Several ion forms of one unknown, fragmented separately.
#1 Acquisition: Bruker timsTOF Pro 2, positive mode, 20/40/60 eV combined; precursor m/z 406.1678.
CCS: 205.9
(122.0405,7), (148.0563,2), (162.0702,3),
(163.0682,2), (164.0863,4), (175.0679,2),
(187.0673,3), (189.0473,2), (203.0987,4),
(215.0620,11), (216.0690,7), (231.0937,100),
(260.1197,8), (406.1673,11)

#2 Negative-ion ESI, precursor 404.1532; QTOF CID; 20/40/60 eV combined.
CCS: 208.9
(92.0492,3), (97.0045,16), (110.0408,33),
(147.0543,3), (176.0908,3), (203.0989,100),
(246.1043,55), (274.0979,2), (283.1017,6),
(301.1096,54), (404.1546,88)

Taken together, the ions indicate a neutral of 405.1605 from 406.1678 as [M+H]+, 405.1605 from 404.1532 as [M-H]-.
{"formula": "C22H20FN5O2", "fragments": "from the [M+H]+ precursor, 260.1197 C14H15FN3O+, 231.0937 C13H12FN2O+, 215.0620 C12H8FN2O+, 203.0987 C12H12FN2+, 187.0673 C11H8FN2+", "smiles": "CC(C)c1c(C(=O)NCc2nc(-c3ccccc3)no2)cnn1-c1ccc(F)cc1"}
